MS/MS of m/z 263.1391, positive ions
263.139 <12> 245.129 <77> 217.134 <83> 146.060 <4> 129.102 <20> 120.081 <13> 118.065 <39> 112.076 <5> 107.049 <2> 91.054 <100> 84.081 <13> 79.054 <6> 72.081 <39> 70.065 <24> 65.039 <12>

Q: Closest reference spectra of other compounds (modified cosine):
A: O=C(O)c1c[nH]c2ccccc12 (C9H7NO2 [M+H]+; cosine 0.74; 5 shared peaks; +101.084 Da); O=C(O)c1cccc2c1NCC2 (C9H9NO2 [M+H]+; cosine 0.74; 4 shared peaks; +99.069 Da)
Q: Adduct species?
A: [M+H]+
Q: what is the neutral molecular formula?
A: C14H18N2O3
Q: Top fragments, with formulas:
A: 245.129 C14H17N2O2+; 217.134 C13H17N2O+; 91.054 C7H7+
Q: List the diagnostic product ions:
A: 91.054 = benzyl/tropylium; 70.065 = pyrrolinium (proline/pyrrolidine immonium)
Q: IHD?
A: 7
Q: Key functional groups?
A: amide; alcohol; benzene ring; pyrrolidine
Q: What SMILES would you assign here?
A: C(=O)(NCC(=O)N1CCCC1)C(O)c1ccccc1
Q: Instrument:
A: Orbitrap ID-X, MSn scans merged into one pseudo-MS2
Q: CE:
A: stepped or merged NCE 15/20/40/60
